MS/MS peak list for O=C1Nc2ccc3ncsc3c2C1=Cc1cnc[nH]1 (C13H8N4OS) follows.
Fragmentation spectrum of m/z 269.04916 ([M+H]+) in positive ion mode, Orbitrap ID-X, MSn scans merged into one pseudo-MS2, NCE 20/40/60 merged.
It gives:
154.05244 25.4
170.00590 51.5
187.03243 76.4
197.01679 96.0
208.07446 78.2
214.04344 43.3
224.02786 53.3
269.04931 100.0
